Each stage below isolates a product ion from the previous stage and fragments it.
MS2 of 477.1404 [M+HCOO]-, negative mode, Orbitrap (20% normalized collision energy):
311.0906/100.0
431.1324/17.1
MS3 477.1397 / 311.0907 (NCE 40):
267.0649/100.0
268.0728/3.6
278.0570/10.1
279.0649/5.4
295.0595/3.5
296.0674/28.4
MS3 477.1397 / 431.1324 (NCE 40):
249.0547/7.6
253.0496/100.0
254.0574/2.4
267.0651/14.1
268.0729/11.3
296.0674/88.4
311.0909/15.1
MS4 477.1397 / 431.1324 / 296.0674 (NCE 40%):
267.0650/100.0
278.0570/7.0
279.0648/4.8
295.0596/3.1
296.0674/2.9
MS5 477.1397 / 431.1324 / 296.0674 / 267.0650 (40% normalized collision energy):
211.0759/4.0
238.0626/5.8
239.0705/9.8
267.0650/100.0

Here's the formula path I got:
C23H25O11-, minus C5H10O6 gives C18H15O5-
C23H25O11-, minus CH2O2 gives C22H23O9-, minus C5H11O4 gives C17H12O5-, minus CHO gives C16H11O4-
FORMULA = C22H24O9
CLASS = Benzenoids / Anthracenes
NP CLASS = Polyketides; Polycyclic aromatic polyketides; Anthraquinones and anthrones
SMILES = COc1c(O)ccc2c1C(=O)c1c(O)cc(C)cc1C2C1OC(CO)C(O)C(O)C1O
NAME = Homonataloin B
